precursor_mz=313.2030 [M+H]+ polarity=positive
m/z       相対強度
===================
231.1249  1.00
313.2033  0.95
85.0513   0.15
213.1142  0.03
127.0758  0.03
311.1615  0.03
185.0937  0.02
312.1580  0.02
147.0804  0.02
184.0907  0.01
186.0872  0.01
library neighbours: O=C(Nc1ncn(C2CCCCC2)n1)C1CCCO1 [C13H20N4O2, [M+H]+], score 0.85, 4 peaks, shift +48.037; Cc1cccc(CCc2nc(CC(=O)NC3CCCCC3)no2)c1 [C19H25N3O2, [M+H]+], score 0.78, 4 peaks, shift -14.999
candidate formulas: C18H24N4O (+2.3 ppm), C17H28O5 (+6.6 ppm), C11H21FN10 (+7.2 ppm), C15H28N4OS (-8.5 ppm); 20 CHNOPSFCl formulas within 10 ppm
formula: C18H24N4O
precursor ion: C18H25N4O+
fragments: 231.1249 C12H15N4O+; 213.1142 C12H13N4+; 85.0513 C2H5N4+
smiles: O=C(CCCc1ccccc1)Nc1ncn(C2CCCCC2)n1
instrument: Bruker timsTOF Pro 2
collision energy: 20 eV
ccs: 176.2
